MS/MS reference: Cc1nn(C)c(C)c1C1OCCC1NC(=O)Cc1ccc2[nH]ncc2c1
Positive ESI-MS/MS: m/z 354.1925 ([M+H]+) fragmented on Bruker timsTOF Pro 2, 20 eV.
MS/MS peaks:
86.0604 : 0.079 C4H8NO+ / 111.0925 : 0.180 C6H11N2+ / 131.0613 : 0.051 C8H7N2+ / 159.0564 : 0.060 C9H7N2O+ / 178.1348 : 0.068 C10H16N3+ / 196.1449 : 0.425 C10H18N3O+ / 244.1084 : 1.000 C13H14N3O2+ / 354.1929 : 0.635 C19H24N5O2+
Collision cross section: 183.6
